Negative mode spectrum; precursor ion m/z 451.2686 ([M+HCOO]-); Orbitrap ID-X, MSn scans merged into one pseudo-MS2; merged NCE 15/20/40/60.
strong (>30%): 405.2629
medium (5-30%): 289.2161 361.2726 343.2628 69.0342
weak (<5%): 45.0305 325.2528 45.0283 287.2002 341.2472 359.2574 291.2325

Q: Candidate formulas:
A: C18H31FN10 (-3.3 ppm), C24H38O5 (-3.8 ppm), C20H34F4N4 (-3.8 ppm), C15H35ClN10O (+5.0 ppm); 14 CHNOPSFCl formulas within 5 ppm
Q: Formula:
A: C24H38O5
Q: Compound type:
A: Steroids and steroid derivatives / Bile acids, alcohols and derivatives
Q: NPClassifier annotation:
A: Terpenoids / Steroids
Q: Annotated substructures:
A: carboxylic acid, ketone, alcohol, steroid-type tetracycle
Q: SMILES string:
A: CC(CCC(=O)O)C1CCC2C3C(O)CC4CC(=O)CCC4(C)C3CC(O)C12C
Q: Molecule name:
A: 7 alpha,12alpha-Dihydroxy-3-ketocholanic acid
Q: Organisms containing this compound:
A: Pimelobacter simplex
